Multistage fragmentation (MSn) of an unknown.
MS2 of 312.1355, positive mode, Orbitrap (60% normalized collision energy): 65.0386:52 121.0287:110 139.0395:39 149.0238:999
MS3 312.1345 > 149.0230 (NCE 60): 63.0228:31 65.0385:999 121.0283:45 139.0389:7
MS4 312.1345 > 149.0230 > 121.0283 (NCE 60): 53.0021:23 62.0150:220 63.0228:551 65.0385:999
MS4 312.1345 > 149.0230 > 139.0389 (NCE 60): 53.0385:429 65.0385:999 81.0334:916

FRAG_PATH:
C17H18N3O3+ -(C9H13N3)-> C8H5O3+ -(CO)-> C7H5O2+
ADDUCT: [M+H]+
FORMULA: C17H17N3O3
SMILES: O=C(c1ccc2c(c1)OCO2)N1CCC(Nc2cccnc2)C1
